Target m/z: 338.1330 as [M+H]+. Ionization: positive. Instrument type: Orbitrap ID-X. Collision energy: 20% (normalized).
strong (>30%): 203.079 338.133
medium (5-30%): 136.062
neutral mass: 337.1263
candidate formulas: C14H14F3N7 (-1.6 ppm), C8H22ClF2N7OS (-1.7 ppm), C11H23F4N3S2 (-3.6 ppm); 30 CHNOPSFCl formulas within 5 ppm
formula: C14H14F3N7
groups: imidazole, pyrimidine, trifluoromethyl
smiles: FC(F)(F)c1nc(CNc2ncnc3nc[nH]c23)c2n1CCCC2
